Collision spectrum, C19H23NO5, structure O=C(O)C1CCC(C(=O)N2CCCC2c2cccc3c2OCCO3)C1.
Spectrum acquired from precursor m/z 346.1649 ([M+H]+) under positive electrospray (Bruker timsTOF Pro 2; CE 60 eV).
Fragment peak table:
large (>30%): m/z 67.0544 [C5H7+] 70.0654 [C4H8N+] 91.0542 [C7H7+] 105.0706 [C8H9+] 115.0544 [C9H7+] 117.0702 [C9H9+] 118.0416 [C8H6O+] 133.0649 [C9H9O+] 145.0649 [C10H9O+] 149.0603 [C9H9O2+] 174.0677 [C11H10O2+] 189.0919 [C12H13O2+]
medium (5-30%): m/z 77.0389 [C6H5+] 79.0545 [C6H7+] 81.0711 [C6H9+] 103.0543 [C8H7+] 127.0547 [C10H7+] 128.0626 [C10H8+] 129.0704 [C10H9+] 146.0726 [C10H10O+]
